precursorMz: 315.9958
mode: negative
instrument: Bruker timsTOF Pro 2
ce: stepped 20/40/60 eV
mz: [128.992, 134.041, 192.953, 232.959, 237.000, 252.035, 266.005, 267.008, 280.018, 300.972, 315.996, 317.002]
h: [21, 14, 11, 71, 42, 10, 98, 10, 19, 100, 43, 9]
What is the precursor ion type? [M-H]-. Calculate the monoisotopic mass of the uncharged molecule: 317.0037. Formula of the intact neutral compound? C11H9ClFN3O3S. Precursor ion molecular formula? C11H8ClFN3O3S-. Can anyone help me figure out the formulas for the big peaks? 300.972 C10H5ClFN3O3S-; 280.018 C11H7FN3O3S-; 266.005 C10H5FN3O3S-; 192.953 C6H3ClFO2S-; 128.992 C6H3ClF-. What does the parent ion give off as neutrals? CH3 (a methyl radical) to 300.972; ClH (hydrogen chloride) to 280.018. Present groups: methoxy, sulfonamide, benzene ring, pyrimidine, aryl fluoride, aryl chloride. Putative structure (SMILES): COc1cnc(NS(=O)(=O)c2ccc(F)cc2Cl)nc1.
